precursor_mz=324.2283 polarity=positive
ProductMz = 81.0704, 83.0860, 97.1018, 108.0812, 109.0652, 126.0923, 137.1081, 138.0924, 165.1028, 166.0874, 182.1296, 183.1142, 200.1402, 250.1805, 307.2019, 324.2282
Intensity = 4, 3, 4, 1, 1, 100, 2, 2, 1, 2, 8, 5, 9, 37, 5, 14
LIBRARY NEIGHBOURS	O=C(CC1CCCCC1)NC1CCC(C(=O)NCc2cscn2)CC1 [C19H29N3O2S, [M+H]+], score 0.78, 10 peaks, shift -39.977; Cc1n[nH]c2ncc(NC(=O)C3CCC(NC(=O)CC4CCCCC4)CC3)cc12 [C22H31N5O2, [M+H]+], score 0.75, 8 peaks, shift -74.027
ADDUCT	[M+H]+
CANDIDATE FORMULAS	C17H29N3O3 (+0.4 ppm), C15H31F2N3S (+1.1 ppm), C17H32ClF2N (+5.8 ppm); 14 CHNOPSFCl formulas within 10 ppm
FORMULA	C17H29N3O3
NEUTRAL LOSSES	H3N (ammonia) to 307.2019
GROUPS	amide
SMILES	C1CC(NC(=O)CC2CCCCC2)CCC1C(=O)NCC(N)=O
NAME	2-{[4-(2-cyclohexylacetamido)cyclohexyl]formamido}acetamide
INSTRUMENT	Bruker timsTOF Pro 2
COLLISION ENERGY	stepped 20/40/60 eV
CCS	186.0
